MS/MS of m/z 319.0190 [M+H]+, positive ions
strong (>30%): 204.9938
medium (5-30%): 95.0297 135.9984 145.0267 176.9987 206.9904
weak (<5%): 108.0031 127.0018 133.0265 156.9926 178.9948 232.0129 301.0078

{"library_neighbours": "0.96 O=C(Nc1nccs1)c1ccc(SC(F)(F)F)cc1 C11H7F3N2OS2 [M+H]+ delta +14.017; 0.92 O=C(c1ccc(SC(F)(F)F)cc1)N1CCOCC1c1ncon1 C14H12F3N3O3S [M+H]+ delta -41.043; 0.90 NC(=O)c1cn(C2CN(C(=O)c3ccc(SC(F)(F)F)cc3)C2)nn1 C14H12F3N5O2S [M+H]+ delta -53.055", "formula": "C12H9F3N2OS2", "smiles": "Cc1cnc(NC(=O)c2ccc(SC(F)(F)F)cc2)s1", "name": "N-(5-methyl-1,3-thiazol-2-yl)-4-[(trifluoromethyl)sulfanyl]benzamide", "instrument": "Bruker timsTOF Pro 2", "collision_energy": "40 eV", "ccs": "168.4"}
